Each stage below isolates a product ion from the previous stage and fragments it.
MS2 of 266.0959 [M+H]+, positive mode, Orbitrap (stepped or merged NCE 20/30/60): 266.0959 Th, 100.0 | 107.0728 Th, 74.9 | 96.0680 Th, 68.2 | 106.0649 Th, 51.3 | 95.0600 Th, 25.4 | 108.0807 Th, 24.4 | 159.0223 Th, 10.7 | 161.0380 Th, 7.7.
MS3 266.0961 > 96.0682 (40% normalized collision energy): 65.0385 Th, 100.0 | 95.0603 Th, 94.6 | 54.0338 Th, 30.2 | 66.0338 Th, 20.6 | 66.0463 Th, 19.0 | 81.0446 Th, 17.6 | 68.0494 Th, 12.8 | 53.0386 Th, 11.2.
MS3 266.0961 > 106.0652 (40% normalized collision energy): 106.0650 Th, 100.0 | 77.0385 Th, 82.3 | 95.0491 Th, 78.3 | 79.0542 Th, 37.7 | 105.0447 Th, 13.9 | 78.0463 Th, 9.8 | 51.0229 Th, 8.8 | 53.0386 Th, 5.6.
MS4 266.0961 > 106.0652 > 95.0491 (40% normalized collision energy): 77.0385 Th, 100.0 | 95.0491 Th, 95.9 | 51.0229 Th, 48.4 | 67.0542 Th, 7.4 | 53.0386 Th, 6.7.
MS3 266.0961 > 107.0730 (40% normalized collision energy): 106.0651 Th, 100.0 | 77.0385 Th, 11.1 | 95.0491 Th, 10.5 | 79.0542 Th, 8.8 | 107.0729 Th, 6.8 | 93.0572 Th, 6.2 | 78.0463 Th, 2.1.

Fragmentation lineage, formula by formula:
C12H16N3O2S+ -(C7H8NO2S)-> C5H8N2+
C12H16N3O2S+ -(C5H8N2O2S)-> C7H8N+
C12H16N3O2S+ -(C5H7N2O2S)-> C7H9N+
FORMULA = C12H15N3O2S
SMILES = Cc1n[nH]c(C)c1S(=O)(=O)N(C)c1ccccc1
